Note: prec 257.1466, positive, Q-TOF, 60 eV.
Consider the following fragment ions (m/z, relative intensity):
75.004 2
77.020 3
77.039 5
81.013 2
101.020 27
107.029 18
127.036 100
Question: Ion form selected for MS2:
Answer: [M+H]+
Question: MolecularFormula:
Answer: C13H18F2N2O
Question: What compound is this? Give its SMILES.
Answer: c1(F)c(F)cccc1CNC(C(N)=O)C(C)(C)C
